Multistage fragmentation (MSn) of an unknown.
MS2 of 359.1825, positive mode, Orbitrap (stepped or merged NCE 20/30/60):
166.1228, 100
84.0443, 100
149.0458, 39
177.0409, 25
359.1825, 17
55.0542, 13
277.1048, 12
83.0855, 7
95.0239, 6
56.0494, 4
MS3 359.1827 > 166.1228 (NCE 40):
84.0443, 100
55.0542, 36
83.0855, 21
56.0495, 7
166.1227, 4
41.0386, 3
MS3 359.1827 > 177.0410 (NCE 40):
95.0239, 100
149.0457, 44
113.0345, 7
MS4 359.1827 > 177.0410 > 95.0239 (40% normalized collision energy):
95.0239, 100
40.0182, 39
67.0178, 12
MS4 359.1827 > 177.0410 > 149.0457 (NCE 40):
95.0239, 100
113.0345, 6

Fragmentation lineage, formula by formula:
C17H23N6O3+ -(C7H7N5O2)-> C10H16NO+
C17H23N6O3+ -(C10H18N2O)-> C7H5N4O2+ -(C3H2N2O)-> C4H3N2O+
C17H23N6O3+ -(C10H18N2O)-> C7H5N4O2+ -(CO)-> C6H5N4O+
ADDUCT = [M+H]+
FORMULA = C17H22N6O3
SMILES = O=C(Cn1ncn2nccc2c1=O)NC1CC(=O)N(C2CCCCC2)C1
